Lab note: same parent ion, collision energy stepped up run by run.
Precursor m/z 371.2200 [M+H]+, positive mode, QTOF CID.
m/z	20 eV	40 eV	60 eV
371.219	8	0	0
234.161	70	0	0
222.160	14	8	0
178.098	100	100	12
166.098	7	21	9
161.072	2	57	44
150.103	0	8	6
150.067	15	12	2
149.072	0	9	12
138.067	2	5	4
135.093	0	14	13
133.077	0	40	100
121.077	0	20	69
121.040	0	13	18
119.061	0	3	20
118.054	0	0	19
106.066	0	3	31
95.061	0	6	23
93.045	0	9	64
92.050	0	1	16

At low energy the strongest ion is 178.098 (C9H12N3O+), but at high energy 133.077 (C8H9N2+) outgrows it.
fragments: 234.161 C13H20N3O+; 222.160 C12H20N3O+; 178.098 C9H12N3O+; 166.098 C8H12N3O+; 161.072 C9H9N2O+; 150.067 C7H8N3O+; 149.072 C8H9N2O+; 135.093 C8H11N2+
formula: C19H26N6O2
smiles: Cc1cnc(C(=O)NCC2CC(=O)N(C(C)(C)C)C2c2cnn(C)c2)cn1
